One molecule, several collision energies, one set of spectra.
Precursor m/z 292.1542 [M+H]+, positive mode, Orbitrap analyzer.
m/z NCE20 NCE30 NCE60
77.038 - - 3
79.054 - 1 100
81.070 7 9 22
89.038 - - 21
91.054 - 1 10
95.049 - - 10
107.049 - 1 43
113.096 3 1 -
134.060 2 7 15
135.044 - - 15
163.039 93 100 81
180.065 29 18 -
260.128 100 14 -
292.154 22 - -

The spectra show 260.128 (C15H18NO3+) as the strongest signal at low energy, with 79.054 (C6H7+) taking its place at high energy.
Key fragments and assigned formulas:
260.128 C15H18NO3+; 180.065 C9H10NO3+; 163.039 C9H7O3+; 135.044 C8H7O2+; 134.060 C8H8NO+; 107.049 C7H7O+; 91.054 C7H7+; 89.038 C7H5+
Formula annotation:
C16H21NO4
Inferred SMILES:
COC1CCCCC1NC(=O)c1cccc(CC(=O)O)c1
